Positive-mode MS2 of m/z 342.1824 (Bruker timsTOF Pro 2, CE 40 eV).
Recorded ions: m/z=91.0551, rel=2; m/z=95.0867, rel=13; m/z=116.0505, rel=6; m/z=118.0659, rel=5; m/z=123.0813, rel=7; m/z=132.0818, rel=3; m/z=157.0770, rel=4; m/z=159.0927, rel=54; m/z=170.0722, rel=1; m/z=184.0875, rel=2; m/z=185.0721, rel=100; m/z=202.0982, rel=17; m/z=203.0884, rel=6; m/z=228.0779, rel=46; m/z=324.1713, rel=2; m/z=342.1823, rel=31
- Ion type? [M+H]+
- Anyone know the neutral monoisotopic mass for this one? 341.1739
- what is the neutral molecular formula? C19H23N3O3
- Annotate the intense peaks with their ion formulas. 228.0779 C12H10N3O2+, 202.0982 C11H12N3O+, 185.0721 C11H9N2O+, 159.0927 C10H11N2+, 157.0770 C10H9N2+, 123.0813 C8H11O+, 118.0659 C8H8N+, 95.0867 C7H11+
- How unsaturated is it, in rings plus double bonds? 10
- What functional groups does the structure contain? carboxylic acid; amide; benzene ring; pyrazole
- Connectivity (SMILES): OC(=O)C1CCCCCC1NC(=O)c1cc(-c2ccccc2)nn1C
